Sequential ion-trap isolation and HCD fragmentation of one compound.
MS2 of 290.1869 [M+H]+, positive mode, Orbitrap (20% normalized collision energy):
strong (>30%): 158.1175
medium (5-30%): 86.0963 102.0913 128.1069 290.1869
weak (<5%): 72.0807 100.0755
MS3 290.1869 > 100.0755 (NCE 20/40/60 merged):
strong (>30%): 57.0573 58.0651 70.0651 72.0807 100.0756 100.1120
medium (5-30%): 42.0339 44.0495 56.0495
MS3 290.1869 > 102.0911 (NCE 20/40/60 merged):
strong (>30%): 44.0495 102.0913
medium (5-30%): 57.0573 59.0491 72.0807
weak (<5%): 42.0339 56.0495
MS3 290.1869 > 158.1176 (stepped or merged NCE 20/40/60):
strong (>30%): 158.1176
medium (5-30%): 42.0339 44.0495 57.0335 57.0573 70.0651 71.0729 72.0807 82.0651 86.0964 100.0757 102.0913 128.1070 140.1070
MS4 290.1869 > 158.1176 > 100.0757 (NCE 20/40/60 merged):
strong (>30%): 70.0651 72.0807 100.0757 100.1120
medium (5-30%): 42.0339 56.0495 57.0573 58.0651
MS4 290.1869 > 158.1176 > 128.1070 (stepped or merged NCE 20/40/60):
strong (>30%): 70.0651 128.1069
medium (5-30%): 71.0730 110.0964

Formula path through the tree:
C16H24N3O2+ -(C11H14N2O)-> C5H10NO+
C16H24N3O2+ -(C11H12N2O)-> C5H12NO+
C16H24N3O2+ -(C8H8N2)-> C8H16NO2+ -(C3H6O)-> C5H10NO+
C16H24N3O2+ -(C8H8N2)-> C8H16NO2+ -(CH2O)-> C7H14NO+
FORMULA: C16H23N3O2
SMILES: CC1COCC(CO)(CNCc2ccc(C#N)cc2)N1C
